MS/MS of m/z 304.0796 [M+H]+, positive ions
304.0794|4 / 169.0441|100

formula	C11H17N3O3S2
smiles	CCCc1cnc(NC(=O)N2CCS(=O)(=O)CC2)s1
instrument	Bruker timsTOF Pro 2
collision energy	20 eV
ccs	172.8
